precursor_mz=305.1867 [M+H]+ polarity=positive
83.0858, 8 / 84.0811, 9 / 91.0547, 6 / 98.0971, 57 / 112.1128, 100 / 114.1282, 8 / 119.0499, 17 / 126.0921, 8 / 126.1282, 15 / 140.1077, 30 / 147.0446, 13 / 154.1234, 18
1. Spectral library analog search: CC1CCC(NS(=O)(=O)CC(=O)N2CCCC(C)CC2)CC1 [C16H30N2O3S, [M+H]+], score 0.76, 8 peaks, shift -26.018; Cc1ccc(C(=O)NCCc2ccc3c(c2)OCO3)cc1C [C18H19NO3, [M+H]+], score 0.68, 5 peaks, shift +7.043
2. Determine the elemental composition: C17H24N2O3
3. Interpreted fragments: 154.1234 C9H16NO+; 147.0446 C9H7O2+; 140.1077 C8H14NO+; 126.1282 C8H16N+; 119.0499 C8H7O+; 112.1128 C7H14N+; 98.0971 C6H12N+; 84.0811 C5H10N+
4. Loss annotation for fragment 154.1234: C8H9NO2
5. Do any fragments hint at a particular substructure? 91.0547 = benzyl/tropylium
6. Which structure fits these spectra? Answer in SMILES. CC1CCCN(C(=O)COc2ccc(CC(N)=O)cc2)CC1
7. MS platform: Bruker timsTOF Pro 2
8. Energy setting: 40 eV
9. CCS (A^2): 179.9
